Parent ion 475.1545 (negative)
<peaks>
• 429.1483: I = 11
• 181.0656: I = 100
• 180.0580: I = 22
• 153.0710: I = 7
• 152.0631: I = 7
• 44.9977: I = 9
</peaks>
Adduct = [M+HCOO]-
Formula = C22H26N2O5S
Precursor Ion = C23H27N2O7S-
Fragments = 429.1483 C22H25N2O5S-; 181.0656 C13H9O-; 180.0580 C13H8O-; 153.0710 C12H9-; 152.0631 C12H8-
Groups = amide, methoxy, sulfonamide, benzene ring, piperidine
Smiles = COC1(CNC(=O)C2c3ccccc3Oc3ccccc32)CCN(S(C)(=O)=O)CC1
Instrument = Orbitrap ID-X, MSn scans merged into one pseudo-MS2
Collision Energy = NCE 15/20/40/60 merged
